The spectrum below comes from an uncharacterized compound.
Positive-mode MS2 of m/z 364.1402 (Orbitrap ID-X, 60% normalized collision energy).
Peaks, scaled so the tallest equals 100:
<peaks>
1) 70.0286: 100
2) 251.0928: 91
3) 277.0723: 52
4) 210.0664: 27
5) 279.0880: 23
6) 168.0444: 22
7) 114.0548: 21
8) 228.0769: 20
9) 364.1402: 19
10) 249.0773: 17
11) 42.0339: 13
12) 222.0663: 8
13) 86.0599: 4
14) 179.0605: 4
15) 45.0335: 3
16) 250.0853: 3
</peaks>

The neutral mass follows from [M+H]+ as 364.1402 - 1.0073 = 363.1329 Da.
My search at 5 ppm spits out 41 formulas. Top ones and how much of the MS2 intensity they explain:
C19H17N5O3 -0.6 ppm, 100%
C10H19FN9O3P -0.9 ppm, 100%
C11H21N7O5S +1.2 ppm, 95%
C13H18N9O2P +2.2 ppm, 100%
Parsimony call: C19H17N5O3 (-0.6 ppm, RDBE 14) beats C13H18N9O2P, which covers the fragments equally but needs more heteroatom kinds.
Main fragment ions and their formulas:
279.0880 C15H11N4O2+, loss of C4H7NO
277.0723 C15H9N4O2+, loss of morpholine (C4H9NO)
251.0928 C14H11N4O+, loss of C5H7NO2
210.0664 C12H8N3O+, loss of C7H10N2O2
70.0286 C3H4NO+, loss of C16H14N4O2
Observed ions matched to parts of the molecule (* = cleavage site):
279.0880 *C(=O)c1cnc2ccc(-c3ccc4oc(N)nc4c3)cn12
277.0723 *C(=O)c1cnc2ccc(-c3ccc4oc(N)nc4c3)cn12
251.0928 *c1cnc2ccc(-c3ccc4oc(N)nc4c3)cn12
Answer: Serabelisib; C19H17N5O3; Nc1nc2cc(-c3ccc4ncc(C(=O)N5CCOCC5)n4c3)ccc2o1
